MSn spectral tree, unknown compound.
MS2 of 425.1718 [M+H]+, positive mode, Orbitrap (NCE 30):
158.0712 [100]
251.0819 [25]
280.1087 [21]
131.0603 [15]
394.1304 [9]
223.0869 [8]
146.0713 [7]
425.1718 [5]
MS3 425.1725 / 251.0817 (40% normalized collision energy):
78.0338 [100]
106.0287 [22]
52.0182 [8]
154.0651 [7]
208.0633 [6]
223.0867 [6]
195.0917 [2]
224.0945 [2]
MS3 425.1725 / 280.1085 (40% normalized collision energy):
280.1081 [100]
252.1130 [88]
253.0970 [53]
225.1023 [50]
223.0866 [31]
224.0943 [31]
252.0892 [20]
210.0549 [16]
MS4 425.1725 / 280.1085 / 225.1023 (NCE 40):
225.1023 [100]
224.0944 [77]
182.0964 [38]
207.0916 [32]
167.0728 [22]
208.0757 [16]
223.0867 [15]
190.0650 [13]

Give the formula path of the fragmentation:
C24H21N6O2+, minus C9H10N4 gives C15H11N2O2+
C24H21N6O2+, minus C8H7N3 gives C16H14N3O2+, minus C2HNO gives C14H13N2O+
Q: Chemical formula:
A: C24H20N6O2
Q: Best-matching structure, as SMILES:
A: o1nc(C)c2c(C(=O)NCc3nncn3-c3ccccc3)cc(-c3ccc(C)cc3)nc12
